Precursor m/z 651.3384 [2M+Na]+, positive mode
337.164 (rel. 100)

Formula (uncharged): C17H22N4O2
Assign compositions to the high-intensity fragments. 337.164 C17H22N4NaO2+
MS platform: Bruker timsTOF Pro 2
Collision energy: 40 eV
CCS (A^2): 262.2
